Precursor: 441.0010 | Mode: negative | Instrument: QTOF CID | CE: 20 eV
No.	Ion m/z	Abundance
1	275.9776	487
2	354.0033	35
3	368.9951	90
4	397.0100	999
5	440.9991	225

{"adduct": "[M-H]-", "formula": "C19H12BrFN4O3", "fragments": "397.0100 C18H11BrFN4O-", "neutral_losses": "CO2 (carbon dioxide) to 397.0100", "name": "3-[10-bromo-3-(4-fluorophenyl)-2-oxo-2H-[1,2,4]triazino[2,3-c]quinazolin-6-yl]propanoic acid", "smiles": "O=C(O)CCc1nc2ccc(Br)cc2c2nc(=O)c(-c3ccc(F)cc3)nn12"}
